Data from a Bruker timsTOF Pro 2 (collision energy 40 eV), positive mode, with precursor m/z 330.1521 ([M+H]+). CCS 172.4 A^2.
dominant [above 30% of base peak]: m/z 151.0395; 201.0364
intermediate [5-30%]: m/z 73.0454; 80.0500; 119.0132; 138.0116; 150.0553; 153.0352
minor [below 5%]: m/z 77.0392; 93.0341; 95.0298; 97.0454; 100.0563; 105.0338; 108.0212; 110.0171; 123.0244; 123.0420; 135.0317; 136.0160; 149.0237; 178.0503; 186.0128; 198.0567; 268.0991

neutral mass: 329.1439
candidate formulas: C16H21F2NO4 (+2.9 ppm), C9H24N5O6P (-4.9 ppm), C10H22F2N5O3P (+6.0 ppm), C11H28ClN5S2 (-8.0 ppm); 44 CHNOPSFCl formulas within 10 ppm
formula: C16H21F2NO4
smiles: O(C)c1cccc(C(=O)NC2CC(OC(C)C)C2)c1OC(F)F
